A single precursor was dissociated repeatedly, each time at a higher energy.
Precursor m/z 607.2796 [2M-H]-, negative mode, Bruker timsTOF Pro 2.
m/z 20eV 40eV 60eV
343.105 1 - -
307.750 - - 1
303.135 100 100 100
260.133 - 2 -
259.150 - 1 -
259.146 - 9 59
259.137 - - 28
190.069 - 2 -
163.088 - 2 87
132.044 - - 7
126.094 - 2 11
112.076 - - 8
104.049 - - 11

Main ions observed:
303.135 C16H19N2O4-; 259.146 C15H19N2O2-; 163.088 C9H11N2O-; 126.094 C7H12NO-; 104.049 C7H6N-
Formula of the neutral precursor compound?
C16H20N2O4
Give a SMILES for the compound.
O=C(CN1CCCCCC1=O)NCc1cccc(C(=O)O)c1
